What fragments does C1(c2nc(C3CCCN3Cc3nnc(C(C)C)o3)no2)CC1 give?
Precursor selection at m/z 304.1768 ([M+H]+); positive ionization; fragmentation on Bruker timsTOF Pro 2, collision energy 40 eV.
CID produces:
#m/z  height
67.0416  4
69.0334  43
70.0653  51
82.0652  100
124.0874  16
125.0721  3
192.1134  66
194.1290  13
Ion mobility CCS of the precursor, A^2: 174.0
